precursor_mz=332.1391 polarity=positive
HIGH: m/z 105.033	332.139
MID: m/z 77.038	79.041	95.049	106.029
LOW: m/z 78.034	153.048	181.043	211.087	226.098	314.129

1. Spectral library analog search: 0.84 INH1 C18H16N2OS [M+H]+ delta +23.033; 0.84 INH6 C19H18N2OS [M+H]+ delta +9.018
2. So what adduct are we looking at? [M+H]+
3. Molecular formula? C20H17N3O2
4. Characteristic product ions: 105.033 = benzoyl, 77.038 = phenyl
5. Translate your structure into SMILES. O=C(Nc1ccc(NC(=O)c2ccncc2)cc1C)c1ccccc1
6. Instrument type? Orbitrap ID-X
7. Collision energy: stepped or merged NCE 20/45/60
